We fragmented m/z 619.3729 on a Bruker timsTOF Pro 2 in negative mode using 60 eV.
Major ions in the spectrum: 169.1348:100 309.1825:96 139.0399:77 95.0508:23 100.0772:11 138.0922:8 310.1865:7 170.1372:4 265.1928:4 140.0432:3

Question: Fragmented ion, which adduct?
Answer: [2M-H]-
Question: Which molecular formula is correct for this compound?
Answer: C16H26N2O4
Question: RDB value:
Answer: 5
Question: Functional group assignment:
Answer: carboxylic acid, amide, piperazine
Question: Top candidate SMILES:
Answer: C(C)(C)(C)C(=O)N1CCN(C(=O)CC2(CC(=O)O)CC2)CC1
